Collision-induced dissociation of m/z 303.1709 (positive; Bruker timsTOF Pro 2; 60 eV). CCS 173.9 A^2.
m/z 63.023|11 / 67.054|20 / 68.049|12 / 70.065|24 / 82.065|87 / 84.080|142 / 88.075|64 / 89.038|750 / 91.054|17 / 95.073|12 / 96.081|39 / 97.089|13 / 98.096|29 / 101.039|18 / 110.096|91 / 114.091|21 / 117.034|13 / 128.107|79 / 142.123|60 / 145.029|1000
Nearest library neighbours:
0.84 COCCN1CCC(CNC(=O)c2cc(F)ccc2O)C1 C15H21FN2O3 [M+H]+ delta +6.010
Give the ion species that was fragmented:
[M+H]+
Identify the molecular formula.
C17H22N2O3
Structural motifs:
amide; methoxy; tertiary amine; benzene ring; pyrrolidine; furan
Assigned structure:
o1c(C(=O)NCC2CCCN2CCOC)cc2ccccc12
What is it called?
N-{[1-(2-methoxyethyl)pyrrolidin-2-yl]methyl}-1-benzofuran-2-carboxamide
